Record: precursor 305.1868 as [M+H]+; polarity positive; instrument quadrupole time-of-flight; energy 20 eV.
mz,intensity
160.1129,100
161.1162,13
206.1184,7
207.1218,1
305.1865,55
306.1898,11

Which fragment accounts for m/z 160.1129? C11H14N+. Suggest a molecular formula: C17H24N2O3. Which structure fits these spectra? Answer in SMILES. COC(=O)CC(C)NC(=O)C(c1ccccc1)N1CCCC1.
